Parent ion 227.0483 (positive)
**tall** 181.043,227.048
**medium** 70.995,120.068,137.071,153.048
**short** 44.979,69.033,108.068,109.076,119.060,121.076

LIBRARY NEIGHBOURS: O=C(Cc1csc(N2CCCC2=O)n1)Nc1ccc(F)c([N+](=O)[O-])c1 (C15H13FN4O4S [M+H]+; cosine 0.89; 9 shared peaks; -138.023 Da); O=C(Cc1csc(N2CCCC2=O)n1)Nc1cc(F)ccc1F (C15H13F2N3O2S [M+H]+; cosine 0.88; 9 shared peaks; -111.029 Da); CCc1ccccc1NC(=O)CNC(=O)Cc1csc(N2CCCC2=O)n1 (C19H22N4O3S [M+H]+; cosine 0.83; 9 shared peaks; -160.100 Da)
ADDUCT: [M+H]+
NEUTRAL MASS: 226.0412
FORMULA: C9H10N2O3S
FRAGMENTS: 181.043 C8H9N2OS+, 153.048 C7H9N2S+, 69.033 C4H5O+
GROUPS: carboxylic acid, lactam, thiazole
SMILES: O=C(O)Cc1csc(N2CCCC2=O)n1
INSTRUMENT: Orbitrap ID-X
COLLISION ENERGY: merged NCE 20/30/60
